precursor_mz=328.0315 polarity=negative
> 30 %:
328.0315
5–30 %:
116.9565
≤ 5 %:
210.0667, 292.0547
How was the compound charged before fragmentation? [M-H]-
What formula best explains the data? C16H12ClN3OS
Putative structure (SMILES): Cc1ccc(-c2ncc(NC(=O)c3ccc(Cl)s3)cn2)cc1
Instrument: Orbitrap ID-X
CE: NCE 20
